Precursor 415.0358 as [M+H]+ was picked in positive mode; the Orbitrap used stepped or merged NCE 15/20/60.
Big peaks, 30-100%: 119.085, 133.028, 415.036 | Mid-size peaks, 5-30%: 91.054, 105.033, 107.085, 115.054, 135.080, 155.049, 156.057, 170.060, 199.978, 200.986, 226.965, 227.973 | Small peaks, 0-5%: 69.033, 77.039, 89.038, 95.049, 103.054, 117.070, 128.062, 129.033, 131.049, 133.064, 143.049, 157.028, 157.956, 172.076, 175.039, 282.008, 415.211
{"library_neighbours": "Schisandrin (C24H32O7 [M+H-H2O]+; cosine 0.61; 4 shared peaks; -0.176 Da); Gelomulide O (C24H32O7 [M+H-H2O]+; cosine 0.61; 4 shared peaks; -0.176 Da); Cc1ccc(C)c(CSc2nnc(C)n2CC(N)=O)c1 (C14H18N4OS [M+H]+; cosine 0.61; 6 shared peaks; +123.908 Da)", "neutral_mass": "414.0286", "formula": "C19H12Cl2N4O3", "precursor_ion": "C19H13Cl2N4O3+", "fragments": "170.060 C11H8NO+, 133.028 C8H5O2+, 105.033 C7H5O+", "diagnostic_ions": "105.033 = benzoyl; 91.054 = benzyl/tropylium; 77.039 = phenyl", "class": "Benzofurans / Benzofuranones", "groups": "lactone, benzene ring, imidazole, pyrazole, aryl chloride", "smiles": "Cc1[nH]n(-c2nc3c(Cl)c(Cl)ccc3[nH]2)c(=O)c1C1OC(=O)c2ccccc21"}
